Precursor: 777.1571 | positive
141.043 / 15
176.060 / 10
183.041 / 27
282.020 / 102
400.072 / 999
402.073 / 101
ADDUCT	[2M+Na]+
FORMULA	C20H15N3O3S
FRAGMENTS	400.072 C20H15N3NaO3S+
NAME	N-(5-phenyl-1,3,4-oxadiazol-2-yl)-[1,1'-biphenyl]-2-sulfonamide
SMILES	O=S(=O)(Nc1nnc(-c2ccccc2)o1)c1ccccc1-c1ccccc1
INSTRUMENT	Bruker timsTOF Pro 2
COLLISION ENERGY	20/40/60 eV combined
CCS	265.4
